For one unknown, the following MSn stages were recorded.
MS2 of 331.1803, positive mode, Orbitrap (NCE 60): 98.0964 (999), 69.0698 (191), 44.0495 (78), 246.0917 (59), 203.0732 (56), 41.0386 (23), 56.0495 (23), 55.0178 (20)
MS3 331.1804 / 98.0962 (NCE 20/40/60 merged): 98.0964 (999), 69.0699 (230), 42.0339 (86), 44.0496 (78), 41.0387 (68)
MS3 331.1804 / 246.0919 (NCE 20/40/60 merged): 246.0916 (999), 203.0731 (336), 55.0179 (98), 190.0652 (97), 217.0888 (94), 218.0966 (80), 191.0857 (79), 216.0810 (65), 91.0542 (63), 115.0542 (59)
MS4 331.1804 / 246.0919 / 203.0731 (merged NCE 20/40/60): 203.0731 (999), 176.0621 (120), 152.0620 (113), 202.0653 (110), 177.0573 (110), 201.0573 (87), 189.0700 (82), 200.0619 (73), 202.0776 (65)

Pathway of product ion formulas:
C22H23N2O+, minus C16H11NO gives C6H12N+
C22H23N2O+, minus C5H11N gives C17H12NO+, minus C2H3O gives C15H9N+
{"adduct": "[M+H]+", "formula": "C22H22N2O", "smiles": "CC1CCCN1CCc1cc2cc(-c3ccc(C#N)cc3)ccc2o1"}
